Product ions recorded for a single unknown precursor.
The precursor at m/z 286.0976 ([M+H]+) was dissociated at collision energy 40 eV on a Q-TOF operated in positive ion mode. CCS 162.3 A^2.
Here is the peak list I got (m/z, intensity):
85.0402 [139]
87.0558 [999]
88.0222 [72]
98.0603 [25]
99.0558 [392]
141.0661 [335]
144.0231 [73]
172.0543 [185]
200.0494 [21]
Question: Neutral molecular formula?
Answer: C10H15N5O3S
Question: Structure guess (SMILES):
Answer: CCn1c(SC(C)C(=O)N2CCNC2=O)n[nH]c1=O
